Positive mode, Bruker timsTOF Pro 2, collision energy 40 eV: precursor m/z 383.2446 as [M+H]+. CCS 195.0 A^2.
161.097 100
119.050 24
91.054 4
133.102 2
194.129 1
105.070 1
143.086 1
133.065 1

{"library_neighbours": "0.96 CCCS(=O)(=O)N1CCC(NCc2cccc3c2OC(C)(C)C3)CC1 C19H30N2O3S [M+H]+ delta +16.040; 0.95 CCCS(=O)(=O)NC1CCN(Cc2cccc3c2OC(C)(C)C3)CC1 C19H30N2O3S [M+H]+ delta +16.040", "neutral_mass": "382.2369", "formula": "C22H30N4O2", "fragments": "161.097 C11H13O+; 119.050 C8H7O+; 91.054 C7H7+", "smiles": "Cc1c(C2C(CNCc3cccc4c3OC(C)(C)C4)CC(=O)N2C)cnn1C"}
